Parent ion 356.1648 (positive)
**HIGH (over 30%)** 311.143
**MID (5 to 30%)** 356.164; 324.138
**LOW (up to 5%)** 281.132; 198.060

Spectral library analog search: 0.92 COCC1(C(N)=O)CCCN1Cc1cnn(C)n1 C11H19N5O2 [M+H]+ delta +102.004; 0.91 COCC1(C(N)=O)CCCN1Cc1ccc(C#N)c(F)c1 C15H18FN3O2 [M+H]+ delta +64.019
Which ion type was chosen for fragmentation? [M+H]+
Formulas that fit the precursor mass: C14H30NO5PS (-2.0 ppm), C16H25N3O4S (+2.7 ppm), C11H23ClF5N5 (+3.7 ppm), C16H26ClN5S (-6.3 ppm), C13H21N7O5 (-8.1 ppm); 58 CHNOPSFCl formulas within 10 ppm
What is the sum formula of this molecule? C16H25N3O4S
Determine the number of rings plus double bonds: 6
functional_groups: amide; methoxy; tertiary amine; sulfonamide; benzene ring; pyrrolidine
Annotation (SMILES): COCC1(C(N)=O)CCCN1Cc1cccc(S(=O)(=O)N(C)C)c1
Instrument: Bruker timsTOF Pro 2
Energy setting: 20 eV
CCS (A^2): 186.3
